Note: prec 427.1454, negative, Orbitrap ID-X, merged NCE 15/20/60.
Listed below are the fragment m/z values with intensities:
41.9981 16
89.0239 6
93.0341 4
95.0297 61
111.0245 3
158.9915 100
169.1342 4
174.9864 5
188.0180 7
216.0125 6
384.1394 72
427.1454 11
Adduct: [M-H]-
Neutral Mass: 428.1530
Precursor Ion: C18H24FN4O5S-
Fragments: 384.1394 C17H23FN3O4S-, 95.0297 C6H4F-, 41.9981 CNO-
Neutral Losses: CHNO (isocyanic acid) to 384.1394
Diagnostic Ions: 41.9981 = cyanate
Formula: C18H25FN4O5S
Rdbe: 8
Groups: amide, alcohol, sulfonamide, urea, benzene ring, piperidine, pyrrolidine
Smiles: NC(=O)N1CCCC(CNC(=O)C2CC(O)CN2S(=O)(=O)c2ccc(F)cc2)C1
